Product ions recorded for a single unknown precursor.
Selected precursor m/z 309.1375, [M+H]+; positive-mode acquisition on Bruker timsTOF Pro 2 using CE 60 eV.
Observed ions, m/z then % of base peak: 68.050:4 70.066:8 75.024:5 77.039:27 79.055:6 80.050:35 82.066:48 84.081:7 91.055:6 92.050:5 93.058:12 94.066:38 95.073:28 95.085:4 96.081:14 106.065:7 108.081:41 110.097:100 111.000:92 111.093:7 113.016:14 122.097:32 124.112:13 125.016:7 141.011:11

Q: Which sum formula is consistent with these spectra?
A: C16H21ClN2O2
Q: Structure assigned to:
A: 2-(4-chlorophenoxy)-N-[(1-cyclopropylpyrrolidin-3-yl)methyl]acetamide
Q: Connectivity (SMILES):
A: O=C(COc1ccc(Cl)cc1)NCC1CCN(C2CC2)C1
